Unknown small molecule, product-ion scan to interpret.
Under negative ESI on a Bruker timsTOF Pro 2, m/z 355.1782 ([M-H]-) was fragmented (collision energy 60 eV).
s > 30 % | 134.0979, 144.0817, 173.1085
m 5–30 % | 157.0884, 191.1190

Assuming [M-H]-, what neutral mass results? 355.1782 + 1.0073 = 356.1855 Da.
Within 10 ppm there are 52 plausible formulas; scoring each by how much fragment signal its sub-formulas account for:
C12H24N10OS -0.1 ppm, 100%
C16H25FN4O4 -1.4 ppm, 100%
C19H24N4O3 +1.8 ppm, 100%
C17H21FN8 -5.2 ppm, 100%
Fragment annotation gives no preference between C19H24N4O3 and C17H21FN8; C19H24N4O3 is the formula (+1.8 ppm, RDBE 10).
Candidate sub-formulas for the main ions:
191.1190 C11H15N2O-, loss of C8H8N2O2
173.1085 C11H13N2-, loss of C8H10N2O3
144.0817 C10H10N-, loss of C9H13N3O3
134.0979 C9H12N-, loss of C10H11N3O3
Here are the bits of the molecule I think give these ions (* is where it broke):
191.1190 *NCC(=O)Nc1c(C)cc(C)cc1C
134.0979 *Nc1c(C)cc(C)cc1C
Confirmed: COc1ncccc1CNC(=O)NCC(=O)Nc1c(C)cc(C)cc1C (C19H24N4O3).
